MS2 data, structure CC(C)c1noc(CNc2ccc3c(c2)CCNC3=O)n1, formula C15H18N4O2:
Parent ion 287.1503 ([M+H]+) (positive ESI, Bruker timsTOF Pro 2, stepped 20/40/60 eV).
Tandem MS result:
strong [30-100%] | 175.0875 [C10H11N2O+]	287.1512 [C15H19N4O2+]
medium [5-30%] | 117.0582 [C8H7N+]	118.0657 [C8H8N+]	130.0660 [C9H8N+]	132.0807 [C9H10N+]	146.0607 [C9H8NO+]	157.0767 [C10H9N2+]
weak [0-5%] | 91.0549 [C7H7+]	105.0704 [C8H9+]	119.0735 [C8H9N+]	147.0923 [C9H11N2+]
